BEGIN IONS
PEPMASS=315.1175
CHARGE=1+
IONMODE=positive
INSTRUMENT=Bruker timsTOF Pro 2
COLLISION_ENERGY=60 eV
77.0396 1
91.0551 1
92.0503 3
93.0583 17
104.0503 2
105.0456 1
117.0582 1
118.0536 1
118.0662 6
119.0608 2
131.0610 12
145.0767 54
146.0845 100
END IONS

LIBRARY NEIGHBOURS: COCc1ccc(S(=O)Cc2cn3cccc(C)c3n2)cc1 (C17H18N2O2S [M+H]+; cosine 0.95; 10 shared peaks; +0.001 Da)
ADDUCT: [M+H]+
NEUTRAL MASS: 314.1089
CANDIDATE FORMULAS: C11H17F3N2O5 (+4.0 ppm), C17H18N2O2S (+4.2 ppm), C14H14N6O3 (-8.0 ppm), C10H15FN8OS (+9.1 ppm); 52 CHNOPSFCl formulas within 10 ppm
FORMULA: C17H18N2O2S
SMILES: Cc1cccc2nc(CS(=O)c3ccc(COC)cc3)cn12
NAME: 2-{[4-(methoxymethyl)benzenesulfinyl]methyl}-5-methylimidazo[1,2-a]pyridine
